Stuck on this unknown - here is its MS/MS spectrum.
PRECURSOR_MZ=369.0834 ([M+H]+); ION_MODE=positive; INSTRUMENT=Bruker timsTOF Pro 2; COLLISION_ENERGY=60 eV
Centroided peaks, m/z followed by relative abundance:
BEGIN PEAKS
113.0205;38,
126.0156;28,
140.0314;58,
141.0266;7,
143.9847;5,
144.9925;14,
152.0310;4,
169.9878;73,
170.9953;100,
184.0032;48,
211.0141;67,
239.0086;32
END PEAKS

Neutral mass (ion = [M+H]+): 369.0834 - 1.0073 = 368.0761 Da.
Taking C15H14F2N4O3S from the 158 candidates at 10 ppm (+1.8 ppm error, RDBE 10).
Observed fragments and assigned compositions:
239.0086 C10H5F2N2OS+, loss of C5H10N2O2
126.0156 C6H2F2N+, loss of C9H13N3O3S
113.0205 C6H3F2+, loss of C9H12N4O3S
Matched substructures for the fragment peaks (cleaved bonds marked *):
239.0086 *C(=O)c1csc(Nc2cc(F)cc(F)c2)n1
126.0156 *Nc1cc(F)cc(F)c1
113.0205 *c1cc(F)cc(F)c1
Result: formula C15H14F2N4O3S, SMILES NC(=O)C1CN(C(=O)c2csc(Nc3cc(F)cc(F)c3)n2)CCO1
